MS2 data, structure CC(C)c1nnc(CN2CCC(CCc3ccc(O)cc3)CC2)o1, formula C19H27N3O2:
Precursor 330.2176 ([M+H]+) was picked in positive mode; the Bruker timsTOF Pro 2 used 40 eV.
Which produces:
strong (>30%): 107.049 218.154
medium (5-30%): 112.112 70.065
weak (<5%): 133.064 98.096 110.097
CCS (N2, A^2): 193.9
